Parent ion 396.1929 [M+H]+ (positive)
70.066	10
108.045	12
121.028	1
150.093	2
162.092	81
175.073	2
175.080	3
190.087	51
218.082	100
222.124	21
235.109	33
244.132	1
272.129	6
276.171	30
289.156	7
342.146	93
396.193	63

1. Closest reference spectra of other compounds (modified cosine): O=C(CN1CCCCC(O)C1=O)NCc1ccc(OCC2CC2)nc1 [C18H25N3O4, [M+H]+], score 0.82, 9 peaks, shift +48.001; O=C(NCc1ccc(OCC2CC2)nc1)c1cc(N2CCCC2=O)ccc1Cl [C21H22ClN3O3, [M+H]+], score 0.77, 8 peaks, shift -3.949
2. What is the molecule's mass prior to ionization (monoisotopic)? 395.1845
3. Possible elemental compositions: C22H25N3O4 (+2.8 ppm), C14H29N5O6S (+4.5 ppm), C22H26ClN5 (-5.2 ppm); 81 CHNOPSFCl formulas within 10 ppm
4. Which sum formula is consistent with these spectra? C22H25N3O4
5. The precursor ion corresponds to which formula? C22H26N3O4+
6. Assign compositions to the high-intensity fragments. 342.146 C18H20N3O4+, 218.082 C12H12NO3+, 162.092 C10H12NO+
7. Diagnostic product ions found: 70.066 = pyrrolinium (proline/pyrrolidine immonium)
8. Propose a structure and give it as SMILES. O=C(NCc1ccc(OCC2CC2)nc1)C1CCCN1C(=O)c1ccccc1O
9. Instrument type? Bruker timsTOF Pro 2
10. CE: 20 eV
11. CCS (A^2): 191.4
